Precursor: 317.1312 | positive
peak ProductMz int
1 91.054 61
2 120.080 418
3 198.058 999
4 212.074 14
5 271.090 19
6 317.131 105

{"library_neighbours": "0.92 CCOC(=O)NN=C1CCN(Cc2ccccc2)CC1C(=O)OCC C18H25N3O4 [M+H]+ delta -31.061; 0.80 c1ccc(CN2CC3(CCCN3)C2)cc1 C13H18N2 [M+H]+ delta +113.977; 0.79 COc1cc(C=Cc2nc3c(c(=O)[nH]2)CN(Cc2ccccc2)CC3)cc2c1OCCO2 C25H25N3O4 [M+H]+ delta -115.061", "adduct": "[M+H]+", "candidate_formulas": "C14H24ClF3S (0.0 ppm), C17H20N2O2S (-2.0 ppm), C10H20N8S2 (-4.1 ppm), C13H23ClF2O4 (-4.3 ppm), C11H25ClN2O4S (+5.0 ppm); 26 CHNOPSFCl formulas within 5 ppm", "formula": "C17H20N2O2S", "precursor_ion": "C17H21N2O2S+", "fragments": "198.058 C9H12NO2S+, 120.080 C8H10N+, 91.054 C7H7+", "diagnostic_ions": "91.054 = benzyl/tropylium", "class": "Organoheterocyclic compounds > Thienopyridines", "groups": "ester; tertiary amine; benzene ring; thiophene", "name": "Tinoridine", "smiles": "CCOC(=O)c1c(N)sc2c1CCN(Cc1ccccc1)C2", "instrument": "Orbitrap ID-X", "collision_energy": "NCE 15"}
